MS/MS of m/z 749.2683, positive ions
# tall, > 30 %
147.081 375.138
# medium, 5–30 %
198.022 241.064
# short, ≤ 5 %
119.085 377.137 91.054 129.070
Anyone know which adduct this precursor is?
[2M+H]+
Provide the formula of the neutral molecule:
C19H22N2O4S
Determine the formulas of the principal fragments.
241.064 C10H13N2O3S+; 198.022 C8H8NO3S+; 147.081 C10H11O+; 119.085 C9H11+; 91.054 C7H7+
Present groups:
amide, sulfonamide, benzene ring
Can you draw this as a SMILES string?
C=CCOc1ccc(CN(C)C(=O)c2cccc(S(=O)(=O)NC)c2)cc1
Which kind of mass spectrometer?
Bruker timsTOF Pro 2
Which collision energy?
20/40/60 eV combined
CCS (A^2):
265.4
